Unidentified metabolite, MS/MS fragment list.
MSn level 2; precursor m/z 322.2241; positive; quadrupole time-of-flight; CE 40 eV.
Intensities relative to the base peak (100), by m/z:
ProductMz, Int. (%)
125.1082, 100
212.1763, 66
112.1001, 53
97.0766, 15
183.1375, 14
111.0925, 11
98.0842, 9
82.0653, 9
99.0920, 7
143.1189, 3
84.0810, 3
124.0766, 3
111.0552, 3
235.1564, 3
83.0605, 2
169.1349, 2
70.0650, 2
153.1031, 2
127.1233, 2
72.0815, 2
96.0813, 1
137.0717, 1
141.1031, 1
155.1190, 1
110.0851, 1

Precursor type [M+H]+; M(neutral) = 322.2241 - 1.0073 = 321.2168 Da.
10 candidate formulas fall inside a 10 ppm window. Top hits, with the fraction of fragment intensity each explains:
C16H27N5O2 +1.1 ppm, 100%
C13H28FN5O3 -2.5 ppm, 96%
C14H32N3O3P -4.1 ppm, 97%
C13H31N5O2S -9.4 ppm, 96%
Fragment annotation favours C16H27N5O2, with a +1.1 ppm error and RDBE of 6.
Peak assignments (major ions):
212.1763 C11H22N3O+, loss of C5H6N2O
125.1082 C7H13N2+, loss of C9H15N3O2
112.1001 C6H12N2+, loss of C10H16N3O2
111.0925 C6H11N2+, loss of C10H17N3O2
98.0842 C5H10N2+, loss of C11H18N3O2
97.0766 C5H9N2+, loss of C11H19N3O2
82.0653 C5H8N+, loss of C11H20N4O2
Cleaved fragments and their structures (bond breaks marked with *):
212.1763 *C(C)N1CCN(CC(=O)NC(C)C)CC1
125.1082 *CN1CCN(C(*)C)CC1
112.1001 *C(C)N1CCN(*)CC1
111.0925 *C(C)N1CCN(*)CC1
Match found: C16H27N5O2 / Cc1cc(O)nc(C(C)N2CCN(CC(=O)NC(C)C)CC2)n1
